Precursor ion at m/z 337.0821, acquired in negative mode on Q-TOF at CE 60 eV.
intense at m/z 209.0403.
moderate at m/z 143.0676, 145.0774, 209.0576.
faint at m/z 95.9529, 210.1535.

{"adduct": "[M-H]-", "neutral_mass": "338.0901", "formula": "C16H16F2N2O2S", "smiles": "NS(=O)(=O)c1ccc2c(c1)N(Cc1cc(F)cc(F)c1)CCC2"}
